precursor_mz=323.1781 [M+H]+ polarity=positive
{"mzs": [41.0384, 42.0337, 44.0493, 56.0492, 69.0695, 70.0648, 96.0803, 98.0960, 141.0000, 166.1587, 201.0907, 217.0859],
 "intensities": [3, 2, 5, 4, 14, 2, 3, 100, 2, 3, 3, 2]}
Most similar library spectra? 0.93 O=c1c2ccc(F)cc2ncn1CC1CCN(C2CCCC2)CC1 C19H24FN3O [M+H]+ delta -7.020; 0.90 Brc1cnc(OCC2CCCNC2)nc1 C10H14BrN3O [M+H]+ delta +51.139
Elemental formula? C17H26N2O2S
Unsaturation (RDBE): 6
Structure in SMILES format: O=S(=O)(NCC1CCN(C2CCCC2)CC1)c1ccccc1
MS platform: Orbitrap ID-X
Collision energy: NCE 60%
